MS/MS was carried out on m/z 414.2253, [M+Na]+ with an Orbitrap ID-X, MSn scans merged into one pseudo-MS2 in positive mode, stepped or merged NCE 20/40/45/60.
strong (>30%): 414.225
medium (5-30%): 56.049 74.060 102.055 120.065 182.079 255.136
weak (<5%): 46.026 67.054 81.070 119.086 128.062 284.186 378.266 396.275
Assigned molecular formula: C22H33NO5. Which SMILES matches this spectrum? CC(=O)NC(C(=O)OC1CCC(C)(C)C2CCC3=C(COC3=O)C12C)C(C)C. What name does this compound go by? Purpuride. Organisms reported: Penicillium purpurogenum.
